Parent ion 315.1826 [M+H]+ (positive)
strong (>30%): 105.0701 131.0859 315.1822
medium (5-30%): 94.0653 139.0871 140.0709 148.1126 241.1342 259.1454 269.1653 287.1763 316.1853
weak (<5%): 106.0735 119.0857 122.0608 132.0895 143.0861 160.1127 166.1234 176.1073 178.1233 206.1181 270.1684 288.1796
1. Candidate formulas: C10H22N10S (+1.2 ppm), C15H27N2O3P (-1.9 ppm), C17H22N4O2 (+3.3 ppm), C14H26ClF3N2 (+5.3 ppm), C13H28ClFN2O3 (-6.1 ppm); 27 CHNOPSFCl formulas within 10 ppm
2. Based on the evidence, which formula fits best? C17H22N4O2
3. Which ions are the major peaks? 148.1126 C10H14N+; 131.0859 C10H11+; 105.0701 C8H9+
4. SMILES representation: Cc1ccccc1CC(CO)NC(=O)Cn1cc(C2CC2)nn1
5. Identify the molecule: 2-(4-cyclopropyl-1H-1,2,3-triazol-1-yl)-N-[1-hydroxy-3-(2-methylphenyl)propan-2-yl]acetamide
6. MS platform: Bruker timsTOF Pro 2
7. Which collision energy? 20 eV
